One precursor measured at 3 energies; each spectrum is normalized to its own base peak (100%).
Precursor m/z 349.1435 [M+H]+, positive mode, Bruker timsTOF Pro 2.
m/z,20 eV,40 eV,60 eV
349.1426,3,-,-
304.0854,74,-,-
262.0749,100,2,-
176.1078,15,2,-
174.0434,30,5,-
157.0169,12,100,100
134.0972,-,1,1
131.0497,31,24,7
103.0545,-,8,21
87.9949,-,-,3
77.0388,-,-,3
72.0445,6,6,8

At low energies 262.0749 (C13H13ClN3O+) dominates the spectrum; 157.0169 (C6H6ClN2O+) does so at high energies.
Identify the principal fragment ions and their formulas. 304.0854 C15H15ClN3O2+; 262.0749 C13H13ClN3O+; 176.1078 C11H14NO+; 174.0434 C6H9ClN3O+; 157.0169 C6H6ClN2O+; 131.0497 C9H7O+; 103.0545 C8H7+. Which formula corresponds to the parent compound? C17H21ClN4O2. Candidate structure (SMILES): Cc1c(Cl)c(C(=O)NC(CC(=O)N(C)C)c2ccccc2)nn1C.
